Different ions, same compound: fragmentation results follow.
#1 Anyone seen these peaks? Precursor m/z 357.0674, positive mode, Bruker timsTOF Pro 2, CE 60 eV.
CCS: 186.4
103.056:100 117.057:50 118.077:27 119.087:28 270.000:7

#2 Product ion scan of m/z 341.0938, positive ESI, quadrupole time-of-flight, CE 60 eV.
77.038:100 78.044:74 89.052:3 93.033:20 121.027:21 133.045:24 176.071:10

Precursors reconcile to 318.1042 from 357.0674 as [M+K]+, 318.1046 from 341.0938 as [M+Na]+.
Formula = C16H18N2O3S
Fragments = from the [M+K]+ precursor, 117.057 C8H7N+, 103.056 C8H7+
Smiles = CC(C)c1nc(C(=O)NCC(C(=O)O)c2ccccc2)cs1
